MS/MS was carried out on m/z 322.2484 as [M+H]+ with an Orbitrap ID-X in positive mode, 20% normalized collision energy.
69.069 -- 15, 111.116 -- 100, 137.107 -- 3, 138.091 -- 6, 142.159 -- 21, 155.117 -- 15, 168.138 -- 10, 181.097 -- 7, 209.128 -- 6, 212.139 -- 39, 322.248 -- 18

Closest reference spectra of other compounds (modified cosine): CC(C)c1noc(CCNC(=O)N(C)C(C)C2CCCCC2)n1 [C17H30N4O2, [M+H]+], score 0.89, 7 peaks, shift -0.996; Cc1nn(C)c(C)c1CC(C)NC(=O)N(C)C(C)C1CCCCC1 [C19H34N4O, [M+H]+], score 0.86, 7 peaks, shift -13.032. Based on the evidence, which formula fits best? C18H31N3O2. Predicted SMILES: Cc1noc(C)c1C(C)CNC(=O)N(C)C1CCC(C)(C)CC1.
